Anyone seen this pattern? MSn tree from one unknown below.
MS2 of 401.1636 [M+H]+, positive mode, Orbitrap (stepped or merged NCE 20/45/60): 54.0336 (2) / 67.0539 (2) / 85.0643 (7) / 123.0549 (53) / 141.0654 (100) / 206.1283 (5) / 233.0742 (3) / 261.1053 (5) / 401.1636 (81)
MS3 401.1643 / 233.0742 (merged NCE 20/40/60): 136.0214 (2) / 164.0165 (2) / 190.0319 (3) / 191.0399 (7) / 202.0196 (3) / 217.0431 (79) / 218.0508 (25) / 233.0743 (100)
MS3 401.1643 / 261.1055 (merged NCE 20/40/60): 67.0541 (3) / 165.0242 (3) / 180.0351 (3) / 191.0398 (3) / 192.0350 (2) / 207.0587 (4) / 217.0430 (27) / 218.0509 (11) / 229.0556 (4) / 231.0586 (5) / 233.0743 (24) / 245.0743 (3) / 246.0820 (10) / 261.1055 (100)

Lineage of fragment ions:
C20H25N4O3S+, minus C8H12N2O2 gives C12H13N2OS+
C20H25N4O3S+, minus C6H8N2O2 gives C14H17N2OS+
FORMULA: C20H24N4O3S
SMILES: COc1ccc(C)c2sc(N(CC3CCCO3)C(=O)c3cc(C)n(C)n3)nc12
